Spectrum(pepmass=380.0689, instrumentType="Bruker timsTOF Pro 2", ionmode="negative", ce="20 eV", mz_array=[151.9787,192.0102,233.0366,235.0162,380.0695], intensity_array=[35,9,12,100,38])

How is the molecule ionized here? [M-H]-
Possible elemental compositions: C12H26ClFNO3PS2 (-0.7 ppm), C17H14F3N3O2S (+0.8 ppm), C20H8FN7O (-3.3 ppm), C12H25Cl2NO6S (-4.7 ppm), C22H14ClF2NO (+7.8 ppm); 158 CHNOPSFCl formulas within 10 ppm
Chemical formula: C17H14F3N3O2S
Fragmentation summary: 235.0162 C8H6F3N2OS-, 192.0102 C7H5F3NS-, 151.9787 C4HF3NS-
Inferred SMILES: CCC(NC(=O)c1cc(-c2ccccc2)no1)c1nc(C(F)(F)F)cs1
